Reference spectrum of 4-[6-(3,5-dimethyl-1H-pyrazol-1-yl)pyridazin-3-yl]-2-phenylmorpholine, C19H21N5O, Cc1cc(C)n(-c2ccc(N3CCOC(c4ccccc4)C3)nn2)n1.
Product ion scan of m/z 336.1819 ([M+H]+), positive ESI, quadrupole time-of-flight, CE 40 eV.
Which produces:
| Ion m/z | abundance | ion |
| --- | --- | --- |
| 216.125 | 100 | C11H14N5+ |
| 336.182 | 47 | C19H22N5O+ |
| 214.110 | 36 | C11H12N5+ |
| 134.072 | 30 | C7H8N3+ |
| 97.076 | 30 | C5H9N2+ |
| 91.055 | 19 | C7H7+ |
| 290.141 | 14 | C17H16N5+ |
| 292.156 | 14 | C17H18N5+ |
| 120.056 | 14 | C6H6N3+ |
| 295.156 | 13 |  |
| 107.061 | 12 |  |
| 160.088 | 12 |  |
| 175.098 | 11 | C9H11N4+ |
| 105.071 | 10 | C8H9+ |
| 148.088 | 9 | C8H10N3+ |
| 172.087 | 9 |  |
| 146.084 | 9 |  |
| 318.172 | 8 | C19H20N5+ |
CCS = 187.1
